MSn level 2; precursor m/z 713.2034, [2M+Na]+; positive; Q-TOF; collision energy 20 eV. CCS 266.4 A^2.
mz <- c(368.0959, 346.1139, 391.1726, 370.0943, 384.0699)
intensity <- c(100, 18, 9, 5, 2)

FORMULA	C16H16FN5OS
RDBE	11
